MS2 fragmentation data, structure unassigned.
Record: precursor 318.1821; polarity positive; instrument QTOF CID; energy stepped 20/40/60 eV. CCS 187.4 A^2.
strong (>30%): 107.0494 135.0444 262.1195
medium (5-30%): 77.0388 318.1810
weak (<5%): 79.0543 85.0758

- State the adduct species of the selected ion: [M+H]+
- Exact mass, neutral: 317.1739
- Write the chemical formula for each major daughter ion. 262.1195 C13H16N3O3+; 135.0444 C8H7O2+; 107.0494 C7H7O+
- Hallmark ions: 77.0388 = phenyl
- Which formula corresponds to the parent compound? C17H23N3O3
- How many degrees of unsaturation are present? 8
- Functional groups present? ester, benzene ring
- Please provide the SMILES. CCCc1nnc(NCc2ccc(C(=O)OC(C)(C)C)cc2)o1
- Which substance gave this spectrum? tert-butyl 4-{[(5-propyl-1,3,4-oxadiazol-2-yl)amino]methyl}benzoate
